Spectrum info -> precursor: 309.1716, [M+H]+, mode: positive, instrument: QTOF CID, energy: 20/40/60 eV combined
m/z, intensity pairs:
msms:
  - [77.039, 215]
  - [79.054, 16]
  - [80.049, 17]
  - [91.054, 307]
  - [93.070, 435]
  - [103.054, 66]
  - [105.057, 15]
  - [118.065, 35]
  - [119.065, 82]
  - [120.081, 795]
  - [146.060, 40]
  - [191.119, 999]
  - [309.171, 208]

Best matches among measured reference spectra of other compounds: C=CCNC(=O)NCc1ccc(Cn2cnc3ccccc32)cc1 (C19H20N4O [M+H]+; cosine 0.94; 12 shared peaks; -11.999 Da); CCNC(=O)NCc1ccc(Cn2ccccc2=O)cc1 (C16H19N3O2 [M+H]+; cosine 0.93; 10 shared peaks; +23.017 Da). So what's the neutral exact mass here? 308.1637. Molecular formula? C18H20N4O. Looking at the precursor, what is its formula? C18H21N4O+. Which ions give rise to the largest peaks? 191.119 C11H15N2O+, 120.081 C8H10N+, 93.070 C7H9+. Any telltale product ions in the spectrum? 91.054 = benzyl/tropylium, 77.039 = phenyl. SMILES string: CCNC(=O)NCc1ccc(Cn2cnc3ccccc32)cc1.
